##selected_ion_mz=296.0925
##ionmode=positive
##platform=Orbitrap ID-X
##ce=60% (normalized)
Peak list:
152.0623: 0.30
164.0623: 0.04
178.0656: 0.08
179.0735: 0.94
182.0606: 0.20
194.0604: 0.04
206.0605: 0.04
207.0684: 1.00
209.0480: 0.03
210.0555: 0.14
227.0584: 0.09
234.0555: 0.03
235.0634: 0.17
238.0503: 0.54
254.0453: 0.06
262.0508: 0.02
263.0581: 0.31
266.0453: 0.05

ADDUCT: [M+H]+
FORMULA: C17H13NO4
SMILES: COc1c(OC)c(O)c2c3c(cc4ccccc42)NC(=O)c13
NAME: Piperolactam D
